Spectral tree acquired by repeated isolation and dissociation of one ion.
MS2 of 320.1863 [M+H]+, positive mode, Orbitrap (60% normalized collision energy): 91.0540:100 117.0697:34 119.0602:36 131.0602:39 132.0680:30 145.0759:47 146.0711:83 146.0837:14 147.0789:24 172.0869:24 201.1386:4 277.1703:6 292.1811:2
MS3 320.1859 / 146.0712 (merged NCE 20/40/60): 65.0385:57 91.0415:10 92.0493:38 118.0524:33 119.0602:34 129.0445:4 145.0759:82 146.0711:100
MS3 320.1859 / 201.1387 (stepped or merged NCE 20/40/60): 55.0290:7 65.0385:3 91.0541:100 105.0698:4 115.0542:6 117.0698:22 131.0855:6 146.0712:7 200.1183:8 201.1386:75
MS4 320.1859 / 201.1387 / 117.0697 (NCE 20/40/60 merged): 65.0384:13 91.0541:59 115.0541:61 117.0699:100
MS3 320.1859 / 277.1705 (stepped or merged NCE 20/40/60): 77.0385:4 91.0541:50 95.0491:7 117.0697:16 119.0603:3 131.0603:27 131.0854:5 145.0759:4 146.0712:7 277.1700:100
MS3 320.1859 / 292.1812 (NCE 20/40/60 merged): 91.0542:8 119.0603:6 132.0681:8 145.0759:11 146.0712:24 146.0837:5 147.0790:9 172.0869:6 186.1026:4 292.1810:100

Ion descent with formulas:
C19H22N5+, minus HN3 gives C19H21N2+
C19H22N5+, minus N2 gives C19H22N3+
Question: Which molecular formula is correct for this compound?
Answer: C19H21N5
Question: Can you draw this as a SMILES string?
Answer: C1CN(c2nnnn2-c2ccccc2)CCC1Cc1ccccc1
